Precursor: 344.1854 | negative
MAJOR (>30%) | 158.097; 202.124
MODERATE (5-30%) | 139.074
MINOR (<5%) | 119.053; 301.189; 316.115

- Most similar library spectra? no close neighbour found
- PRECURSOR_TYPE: [M-H]-
- Formula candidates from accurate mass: C13H24FN7O3 (+0.6 ppm), C15H28ClN5O2 (-1.4 ppm), C20H27NO4 (-3.9 ppm), C12H28FN3O7 (+4.5 ppm); 31 CHNOPSFCl formulas within 10 ppm
- Molecular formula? C20H27NO4
- Rings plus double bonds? 8
- Proposed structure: CC1CCC(CCC(=O)N2CCC(C(=O)O)(c3ccccc3)CC2)O1
- Instrument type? Bruker timsTOF Pro 2
- CE: 40 eV
- CCS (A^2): 218.1
